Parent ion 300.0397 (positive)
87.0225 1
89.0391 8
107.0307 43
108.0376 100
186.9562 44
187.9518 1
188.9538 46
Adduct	[M+H-H2O]+
Formula	C13H17BrFNO2
Fragments	186.9562 C7H5BrF+, 108.0376 C7H5F+, 107.0307 C7H4F+, 89.0391 C7H5+
Smiles	c1cc(Br)c(CNC(=O)CC(O)C(C)C)cc1F
Name	N-[(2-bromo-5-fluorophenyl)methyl]-3-hydroxy-4-methylpentanamide
Instrument	Bruker timsTOF Pro 2
Collision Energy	60 eV
Ccs	156.7
